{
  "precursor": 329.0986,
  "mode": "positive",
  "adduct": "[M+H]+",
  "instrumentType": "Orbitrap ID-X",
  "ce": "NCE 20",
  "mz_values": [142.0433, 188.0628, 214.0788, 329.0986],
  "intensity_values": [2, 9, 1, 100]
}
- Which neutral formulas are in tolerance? C12H14F2N6OS (-1.4 ppm), C14H17F5OS (-2.1 ppm), C16H15F3O4 (-2.8 ppm), C16H21ClO3S (+4.1 ppm), C9H15F3N6O2S (-4.9 ppm); 37 CHNOPSFCl formulas within 5 ppm
- Composition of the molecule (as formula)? C12H14F2N6OS
- Note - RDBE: 8
- Please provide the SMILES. Cc1nsc(N2CCN(c3nc(C(F)F)cc(=O)[nH]3)CC2)n1
